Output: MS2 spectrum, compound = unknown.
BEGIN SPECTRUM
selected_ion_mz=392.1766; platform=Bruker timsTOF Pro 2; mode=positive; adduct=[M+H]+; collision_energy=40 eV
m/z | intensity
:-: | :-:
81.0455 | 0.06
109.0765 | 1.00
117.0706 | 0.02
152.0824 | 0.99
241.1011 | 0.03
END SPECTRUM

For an [M+H]+ ion, the uncharged species has mass 392.1766 - 1.0073 = 391.1693 Da.
97 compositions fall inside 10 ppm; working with C18H25N5O3S (+3.9 ppm; RDBE 9).
How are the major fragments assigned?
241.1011 C11H17N2O2S+, loss of C7H9N3O
152.0824 C7H10N3O+, loss of C11H16N2O2S
109.0765 C6H9N2+, loss of C12H17N3O3S
81.0455 C4H5N2+, loss of C14H21N3O3S
Substructure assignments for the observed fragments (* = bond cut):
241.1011 *N1CCc2c(cccc2S(=O)(=O)N(C)C)C1
152.0824 *C(=O)NCc1nccn1CC
109.0765 *Cc1nccn1CC
Verdict: CCn1ccnc1CNC(=O)N1CCc2c(cccc2S(=O)(=O)N(C)C)C1 (formula C18H25N5O3S).
